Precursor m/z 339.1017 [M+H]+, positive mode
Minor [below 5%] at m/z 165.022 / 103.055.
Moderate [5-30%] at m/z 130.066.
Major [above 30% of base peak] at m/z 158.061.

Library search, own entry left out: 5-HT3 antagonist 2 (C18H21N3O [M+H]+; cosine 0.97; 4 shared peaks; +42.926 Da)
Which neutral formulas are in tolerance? C11H21ClF2O7 (+0.1 ppm), C18H15ClN4O (+2.9 ppm), C16H19FN2OS2 (+6.3 ppm), C12H20Cl2N4O3 (+9.4 ppm), C11H20ClN4O4P (+9.9 ppm); 95 CHNOPSFCl formulas within 10 ppm
Determine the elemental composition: C18H15ClN4O
Major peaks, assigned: 158.061 C10H8NO+; 130.066 C9H8N+
Diagnostic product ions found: 130.066 = indolylmethyl (quinolinium)
Record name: N-({6-chloroimidazo[1,2-a]pyridin-2-yl}methyl)-1-methyl-1H-indole-3-carboxamide
Structure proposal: Cn1cc(C(=O)NCc2cn3cc(Cl)ccc3n2)c2ccccc21
Which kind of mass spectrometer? Bruker timsTOF Pro 2
Energy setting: 40 eV
CCS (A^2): 183.8
